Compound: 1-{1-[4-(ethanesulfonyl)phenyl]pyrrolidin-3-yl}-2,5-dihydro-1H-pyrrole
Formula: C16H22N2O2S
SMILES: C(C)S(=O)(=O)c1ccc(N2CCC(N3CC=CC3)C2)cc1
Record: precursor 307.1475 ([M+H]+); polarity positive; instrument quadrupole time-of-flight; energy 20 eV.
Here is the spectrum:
307.1480 100 C16H23N2O2S+
279.1163 19 C14H19N2O2S+
240.0906 5
238.0901 64 C12H16NO2S+
210.0586 5 C10H12NO2S+
198.0587 8 C9H12NO2S+
186.1161 5 C12H14N2+
145.0890 5 C10H11N+
134.0970 3 C9H12N+
